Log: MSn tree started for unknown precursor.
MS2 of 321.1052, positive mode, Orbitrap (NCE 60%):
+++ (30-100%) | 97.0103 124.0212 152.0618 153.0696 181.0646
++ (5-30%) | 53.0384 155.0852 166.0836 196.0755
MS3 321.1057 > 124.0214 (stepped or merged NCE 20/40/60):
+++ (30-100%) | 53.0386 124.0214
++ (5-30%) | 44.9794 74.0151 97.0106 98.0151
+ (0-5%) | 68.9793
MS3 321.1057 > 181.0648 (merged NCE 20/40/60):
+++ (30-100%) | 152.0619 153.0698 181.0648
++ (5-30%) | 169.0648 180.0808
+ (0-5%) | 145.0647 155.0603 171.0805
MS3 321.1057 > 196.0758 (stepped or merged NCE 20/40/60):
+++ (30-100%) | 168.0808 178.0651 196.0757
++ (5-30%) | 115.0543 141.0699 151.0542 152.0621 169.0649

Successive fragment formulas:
C19H17N2OS+ -(C13H11NO)-> C6H6NS+
C19H17N2OS+ -(C6H8N2S)-> C13H9O+
C19H17N2OS+ -(C6H7NS)-> C13H10NO+
ADDUCT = [M+H]+
FORMULA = C19H16N2OS
SMILES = c1(C)ccc(C=NNC(=O)c2ccc(-c3ccccc3)cc2)s1
NAME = N'-[(5-methyl-2-thienyl)methylene]-4-biphenylcarbohydrazide
